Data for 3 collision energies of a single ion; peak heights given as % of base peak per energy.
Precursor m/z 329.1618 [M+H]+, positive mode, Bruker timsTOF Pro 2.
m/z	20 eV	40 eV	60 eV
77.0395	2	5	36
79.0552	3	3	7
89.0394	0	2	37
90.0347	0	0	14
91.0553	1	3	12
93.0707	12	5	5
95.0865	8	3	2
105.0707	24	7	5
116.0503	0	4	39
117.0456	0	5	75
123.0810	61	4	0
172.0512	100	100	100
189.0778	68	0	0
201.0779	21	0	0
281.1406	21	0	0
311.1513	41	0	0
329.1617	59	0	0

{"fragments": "311.1513 C17H19N4O2+; 281.1406 C16H17N4O+; 201.0779 C10H9N4O+; 189.0778 C9H9N4O+; 172.0512 C9H6N3O+; 123.0810 C8H11O+; 116.0503 C8H6N+; 105.0707 C8H9+", "formula": "C17H20N4O3", "smiles": "O=C(NC1CC(O)C12CCOCC2)c1cnn(-c2ccccc2)n1"}
